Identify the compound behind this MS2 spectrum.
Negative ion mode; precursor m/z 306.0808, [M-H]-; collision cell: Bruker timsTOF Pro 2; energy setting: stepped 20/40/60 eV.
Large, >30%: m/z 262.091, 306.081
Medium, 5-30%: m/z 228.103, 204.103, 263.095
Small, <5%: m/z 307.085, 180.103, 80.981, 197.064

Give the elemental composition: C15H17NO4S
Exam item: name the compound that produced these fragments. 5-{2-oxatricyclo[3.3.1.1,3,7]decane-1-amido}thiophene-3-carboxylic acid
Annotation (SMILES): O=C(O)c1csc(NC(=O)C23CC4CC(CC(C4)O2)C3)c1
